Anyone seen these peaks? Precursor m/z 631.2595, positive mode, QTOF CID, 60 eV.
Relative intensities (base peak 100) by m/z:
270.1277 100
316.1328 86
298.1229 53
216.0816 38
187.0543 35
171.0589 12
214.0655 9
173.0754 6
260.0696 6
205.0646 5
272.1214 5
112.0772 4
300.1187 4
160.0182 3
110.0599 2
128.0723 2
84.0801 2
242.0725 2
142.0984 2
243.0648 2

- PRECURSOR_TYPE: [2M+H]+
- Molecular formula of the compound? C13H21N3O4S
- For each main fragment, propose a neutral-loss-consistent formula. 316.1328 C13H22N3O4S+, 260.0696 C9H14N3O4S+, 171.0589 C7H11N2OS+, 112.0772 C6H10NO+
- Any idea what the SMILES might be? CC(C)Cn1cnc(S(=O)(=O)N2CCC(C(=O)O)CC2)c1
- Name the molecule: 1-{[1-(2-methylpropyl)-1H-imidazol-4-yl]sulfonyl}piperidine-4-carboxylic acid
